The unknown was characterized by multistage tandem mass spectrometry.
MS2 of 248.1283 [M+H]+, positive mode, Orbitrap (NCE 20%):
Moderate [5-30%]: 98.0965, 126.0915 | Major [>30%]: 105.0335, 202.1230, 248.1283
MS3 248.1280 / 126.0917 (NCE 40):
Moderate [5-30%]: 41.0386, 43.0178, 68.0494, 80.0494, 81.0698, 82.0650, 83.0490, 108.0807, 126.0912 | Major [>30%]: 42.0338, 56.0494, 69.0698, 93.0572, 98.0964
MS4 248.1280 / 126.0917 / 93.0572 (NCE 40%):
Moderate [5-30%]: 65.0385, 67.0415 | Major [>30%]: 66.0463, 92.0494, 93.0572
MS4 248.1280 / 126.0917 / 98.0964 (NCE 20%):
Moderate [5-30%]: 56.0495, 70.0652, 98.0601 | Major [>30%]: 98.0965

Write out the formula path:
C14H18NO3+, minus C7H6O2 gives C7H12NO+, minus CH5O gives C6H7N+
C14H18NO3+, minus C7H6O2 gives C7H12NO+, minus CO gives C6H12N+
Question: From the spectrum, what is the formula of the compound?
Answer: C14H17NO3
Question: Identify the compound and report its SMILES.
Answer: CC1(C(=O)O)CCN(C(=O)c2ccccc2)CC1
